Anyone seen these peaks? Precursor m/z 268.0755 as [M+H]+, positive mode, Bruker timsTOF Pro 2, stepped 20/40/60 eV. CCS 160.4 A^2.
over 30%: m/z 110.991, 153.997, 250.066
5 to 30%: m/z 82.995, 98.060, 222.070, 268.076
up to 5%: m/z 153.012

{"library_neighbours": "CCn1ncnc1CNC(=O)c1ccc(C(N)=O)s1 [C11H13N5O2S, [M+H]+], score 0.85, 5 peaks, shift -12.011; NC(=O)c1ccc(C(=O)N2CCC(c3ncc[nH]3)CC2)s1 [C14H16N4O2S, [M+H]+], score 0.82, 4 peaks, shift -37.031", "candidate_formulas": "C11H13N3O3S (+1.7 ppm), C9H15F2N3S2 (+2.5 ppm), C8H12ClF2N5O (-6.1 ppm), C6H13F4N3O2S (+6.6 ppm), C13H11F2NO3 (-9.3 ppm); 27 CHNOPSFCl formulas within 10 ppm", "formula": "C11H13N3O3S", "precursor_ion": "C11H14N3O3S+", "fragments": "250.066 C11H12N3O2S+; 222.070 C10H12N3OS+; 153.997 C6H4NO2S+; 110.991 C5H3OS+; 98.060 C5H8NO+", "smiles": "N(C(=O)c1ccc(C(N)=O)s1)C1CCN(C)C1=O", "name": "N2-(1-methyl-2-oxopyrrolidin-3-yl)thiophene-2,5-dicarboxamide"}
